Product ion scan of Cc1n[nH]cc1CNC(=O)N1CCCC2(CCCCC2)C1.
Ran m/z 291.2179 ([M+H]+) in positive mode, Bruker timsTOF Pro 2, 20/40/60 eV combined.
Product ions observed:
209.166 (78), 197.166 (8), 180.139 (100), 152.144 (29), 95.086 (17), 95.061 (21), 83.061 (42), 81.070 (8)
